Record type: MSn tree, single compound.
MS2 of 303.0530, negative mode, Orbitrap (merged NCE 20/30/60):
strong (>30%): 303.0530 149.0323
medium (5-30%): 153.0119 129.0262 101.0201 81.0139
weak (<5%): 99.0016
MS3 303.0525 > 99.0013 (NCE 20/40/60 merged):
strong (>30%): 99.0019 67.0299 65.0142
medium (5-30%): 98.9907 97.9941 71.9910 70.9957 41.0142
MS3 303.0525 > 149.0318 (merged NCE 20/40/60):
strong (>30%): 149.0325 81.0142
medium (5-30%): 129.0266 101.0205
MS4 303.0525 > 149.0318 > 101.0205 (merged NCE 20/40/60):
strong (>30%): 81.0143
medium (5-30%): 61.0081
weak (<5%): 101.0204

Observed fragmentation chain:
C11H10F3N4OS- -(C8H7F3N2O)-> C3H3N2S-
What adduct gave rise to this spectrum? [M-H]-. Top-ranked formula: C11H11F3N4OS. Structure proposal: O=C(CCn1nc(C(F)(F)F)cc1C)Nc1nccs1.
